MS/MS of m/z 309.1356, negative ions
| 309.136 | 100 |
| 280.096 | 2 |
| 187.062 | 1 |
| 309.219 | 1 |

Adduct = [M-H]-
Formula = C17H18N4O2
Rdbe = 11
Groups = ketone, benzene ring
Smiles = CCOc1ccc(C2C3=C(CCCC3=O)Nc3ncnn32)cc1
Instrument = Orbitrap ID-X
Collision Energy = 20% (normalized)
